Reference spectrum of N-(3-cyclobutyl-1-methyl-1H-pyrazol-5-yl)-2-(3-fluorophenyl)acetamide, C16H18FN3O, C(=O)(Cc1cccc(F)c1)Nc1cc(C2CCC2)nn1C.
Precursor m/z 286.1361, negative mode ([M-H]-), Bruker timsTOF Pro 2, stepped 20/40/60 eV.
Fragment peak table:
109.046 1.00 | 286.136 0.51 | 89.040 0.07 | 135.025 0.04 | 258.105 0.03
